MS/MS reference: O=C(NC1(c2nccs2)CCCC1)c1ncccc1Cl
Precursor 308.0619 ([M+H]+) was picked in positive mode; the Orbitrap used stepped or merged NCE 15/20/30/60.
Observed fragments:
67.0539 : 15 "C5H7+"
86.0055 : 30 "C3H4NS+"
98.0055 : 3 "C4H4NS+"
124.0212 : 5 "C6H6NS+"
130.0051 : 11
150.0368 : 2 "C8H8NS+"
152.0527 : 100 "C8H10NS+"
157.0163 : 16 "C6H6ClN2O+"
308.0621 : 14 "C14H15ClN3OS+"
